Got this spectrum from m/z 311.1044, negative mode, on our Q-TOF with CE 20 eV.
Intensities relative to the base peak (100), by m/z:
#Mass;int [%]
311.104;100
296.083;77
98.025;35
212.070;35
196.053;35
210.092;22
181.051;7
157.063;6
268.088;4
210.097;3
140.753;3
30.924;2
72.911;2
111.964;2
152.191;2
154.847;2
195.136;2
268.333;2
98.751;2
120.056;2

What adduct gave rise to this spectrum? [M-H]-
Q: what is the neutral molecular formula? C17H16N2O4
What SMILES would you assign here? COc1ccc2cc(CNC(=O)c3cc(=O)n(C)o3)ccc2c1
